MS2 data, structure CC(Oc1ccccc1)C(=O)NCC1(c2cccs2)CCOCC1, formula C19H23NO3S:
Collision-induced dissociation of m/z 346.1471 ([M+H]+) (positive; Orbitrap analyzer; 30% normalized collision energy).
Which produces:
56.0492 22
83.0488 11
84.0804 5
97.0103 5
97.0644 18
111.0260 4
114.0910 7
121.0645 100
135.0261 17
137.0417 13
150.0912 6
163.0575 16
166.0862 10
181.0682 10
224.1107 5
346.1477 6
